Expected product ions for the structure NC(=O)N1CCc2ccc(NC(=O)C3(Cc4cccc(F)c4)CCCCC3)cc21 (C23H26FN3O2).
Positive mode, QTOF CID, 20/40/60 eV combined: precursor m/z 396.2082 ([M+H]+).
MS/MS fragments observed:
109.0453 100 C7H6F+
123.0610 36 C8H8F+
135.0609 12 C9H8F+
161.0716 8
191.1237 36 C13H16F+
379.1821 85 C23H24FN2O2+
396.2086 57 C23H27FN3O2+
CCS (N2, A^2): 193.9
